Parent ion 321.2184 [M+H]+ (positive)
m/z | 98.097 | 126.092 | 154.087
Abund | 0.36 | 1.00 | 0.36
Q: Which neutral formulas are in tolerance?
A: C15H29FN2O4 (0.0 ppm), C18H28N2O3 (+3.5 ppm), C16H30F2N2S (+4.2 ppm), C11H25FN8O2 (+8.3 ppm); 16 CHNOPSFCl formulas within 10 ppm
Q: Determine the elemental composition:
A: C18H28N2O3
Q: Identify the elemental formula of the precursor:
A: C18H29N2O3+
Q: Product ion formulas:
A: 154.087 C8H12NO2+, 126.092 C7H12NO+, 98.097 C6H12N+
Q: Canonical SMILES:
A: O=C1CCCCCN1CC(=O)N1CC2(CCOCC2)C1C1CC1
Q: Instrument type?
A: Bruker timsTOF Pro 2
Q: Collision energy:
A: 40 eV
Q: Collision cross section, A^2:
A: 177.0
